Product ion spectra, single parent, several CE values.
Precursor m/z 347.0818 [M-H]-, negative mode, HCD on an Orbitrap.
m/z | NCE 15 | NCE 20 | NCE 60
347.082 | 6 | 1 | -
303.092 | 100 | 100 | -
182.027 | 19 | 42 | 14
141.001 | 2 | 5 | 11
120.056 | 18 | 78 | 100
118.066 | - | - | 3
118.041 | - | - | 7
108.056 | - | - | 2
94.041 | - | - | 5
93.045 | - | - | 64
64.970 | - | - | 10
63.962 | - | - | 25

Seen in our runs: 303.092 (C14H15N4O2S-) tops the low-energy scan, 120.056 (C6H6N3-) tops the high-energy scan.
1. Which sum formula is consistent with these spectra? C15H16N4O4S
2. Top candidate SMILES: S(=O)(=O)(c1ccccc1C(=O)O)N1CCN(c2cnccn2)CC1
